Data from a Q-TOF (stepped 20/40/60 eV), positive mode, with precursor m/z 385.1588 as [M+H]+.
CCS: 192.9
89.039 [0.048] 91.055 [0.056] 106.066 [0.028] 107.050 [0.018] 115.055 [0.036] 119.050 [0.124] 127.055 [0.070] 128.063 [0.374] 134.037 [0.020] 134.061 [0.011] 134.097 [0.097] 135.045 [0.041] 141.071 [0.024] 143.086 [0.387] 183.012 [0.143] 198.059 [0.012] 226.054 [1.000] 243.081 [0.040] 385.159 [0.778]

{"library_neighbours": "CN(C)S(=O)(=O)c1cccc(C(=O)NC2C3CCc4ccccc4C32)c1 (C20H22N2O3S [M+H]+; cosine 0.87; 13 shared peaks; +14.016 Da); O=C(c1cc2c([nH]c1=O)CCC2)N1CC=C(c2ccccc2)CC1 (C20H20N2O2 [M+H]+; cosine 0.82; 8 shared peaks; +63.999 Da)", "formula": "C21H24N2O3S", "fragments": "226.054 C10H12NO3S+; 143.086 C11H11+; 128.063 C10H8+", "smiles": "CCNS(=O)(=O)c1ccc(C)c(C(=O)N2CC3CCC2c2ccccc23)c1"}
